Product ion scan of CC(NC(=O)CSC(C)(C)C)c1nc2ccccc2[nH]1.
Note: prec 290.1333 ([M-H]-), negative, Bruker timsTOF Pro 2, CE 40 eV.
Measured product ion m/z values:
160.0880 (100), 117.0456 (49), 144.0689 (20)
Collision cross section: 181.8
